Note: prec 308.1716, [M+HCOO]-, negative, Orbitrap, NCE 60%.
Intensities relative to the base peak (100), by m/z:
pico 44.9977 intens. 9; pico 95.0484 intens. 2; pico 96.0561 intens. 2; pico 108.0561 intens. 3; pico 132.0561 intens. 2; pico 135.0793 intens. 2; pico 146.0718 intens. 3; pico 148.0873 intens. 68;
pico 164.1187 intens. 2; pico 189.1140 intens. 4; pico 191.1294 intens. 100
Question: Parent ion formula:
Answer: C14H22N5O3-
Question: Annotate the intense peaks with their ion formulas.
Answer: 191.1294 C10H15N4-, 189.1140 C10H13N4-, 148.0873 C8H10N3-
Question: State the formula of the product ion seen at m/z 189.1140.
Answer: C10H13N4-
Question: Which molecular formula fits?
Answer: C13H21N5O
Question: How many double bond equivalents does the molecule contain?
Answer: 6
Question: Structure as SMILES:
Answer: CCNC(=O)N1CC(c2n[nH]c(C)n2)C(C2CC2)C1
